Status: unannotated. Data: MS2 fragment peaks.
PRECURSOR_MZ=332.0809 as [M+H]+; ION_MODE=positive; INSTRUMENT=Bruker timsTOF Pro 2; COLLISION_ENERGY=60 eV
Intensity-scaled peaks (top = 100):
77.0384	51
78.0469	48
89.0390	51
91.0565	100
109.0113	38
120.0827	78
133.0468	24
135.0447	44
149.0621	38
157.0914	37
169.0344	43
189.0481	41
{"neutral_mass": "331.0726", "fragments": "135.0447 C8H7O2+; 109.0113 C6H5S+; 89.0390 C7H5+; 77.0384 C6H5+", "diagnostic_ions": "77.0384 = phenyl", "formula": "C13H17NO7S", "groups": "carboxylic acid, ester, alcohol, methoxy, sulfonamide, benzene ring", "name": "2-hydroxy-3-[3-(methoxycarbonyl)-2-methylbenzenesulfonamido]-2-methylpropanoic acid", "smiles": "COC(=O)c1cccc(S(=O)(=O)NCC(C)(O)C(=O)O)c1C"}
